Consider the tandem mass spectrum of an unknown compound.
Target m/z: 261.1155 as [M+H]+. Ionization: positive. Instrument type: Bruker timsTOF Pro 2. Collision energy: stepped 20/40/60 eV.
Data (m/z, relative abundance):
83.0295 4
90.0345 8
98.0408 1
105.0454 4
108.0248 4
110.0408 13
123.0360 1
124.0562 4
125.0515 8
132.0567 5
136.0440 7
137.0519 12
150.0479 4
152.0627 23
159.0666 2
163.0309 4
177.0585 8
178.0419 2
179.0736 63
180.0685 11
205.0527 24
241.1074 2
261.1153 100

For [M+H]+ the neutral molecule weighs 261.1155 - 1.0073 = 260.1082.
19 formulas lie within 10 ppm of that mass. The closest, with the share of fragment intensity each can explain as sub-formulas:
C12H20O4S 0.0 ppm, 55%
C11H18FN2O2P -3.0 ppm, 75%
C13H13FN4O +3.4 ppm, 99%
C13H16N4S -5.2 ppm, 56%
C16H12N4 +7.8 ppm, 74%
Note: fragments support C13H13FN4O best. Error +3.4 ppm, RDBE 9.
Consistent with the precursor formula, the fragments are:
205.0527 C9H6FN4O+, loss of C4H8
179.0736 C8H8FN4+, loss of C5H6O
177.0585 C8H6FN4+, loss of C5H8O
124.0562 C7H7FN+, loss of C6H7N3O
110.0408 C6H5FN+, loss of C7H9N3O
108.0248 C6H3FN+, loss of C7H11N3O
Everything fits O=C(CC1CC1)Nc1ccc(-c2nc[nH]n2)cc1F, a C13H13FN4O molecule.
